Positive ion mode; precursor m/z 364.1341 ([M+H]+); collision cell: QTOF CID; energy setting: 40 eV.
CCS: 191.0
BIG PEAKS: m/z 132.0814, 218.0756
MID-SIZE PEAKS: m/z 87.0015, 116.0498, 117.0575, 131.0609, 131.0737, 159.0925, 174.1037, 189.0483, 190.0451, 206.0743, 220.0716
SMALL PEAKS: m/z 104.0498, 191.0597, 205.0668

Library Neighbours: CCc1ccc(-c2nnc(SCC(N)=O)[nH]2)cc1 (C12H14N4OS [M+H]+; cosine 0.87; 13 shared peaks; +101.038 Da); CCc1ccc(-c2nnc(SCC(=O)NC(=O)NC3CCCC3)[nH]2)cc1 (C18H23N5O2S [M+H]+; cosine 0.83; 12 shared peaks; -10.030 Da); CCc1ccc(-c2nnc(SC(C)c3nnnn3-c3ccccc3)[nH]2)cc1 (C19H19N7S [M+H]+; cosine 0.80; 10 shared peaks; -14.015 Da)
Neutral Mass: 363.1266
Formula: C18H17N7S
Rdbe: 14
Smiles: CCc1ccc(-c2nc(SCc3nnnn3-c3ccccc3)n[nH]2)cc1
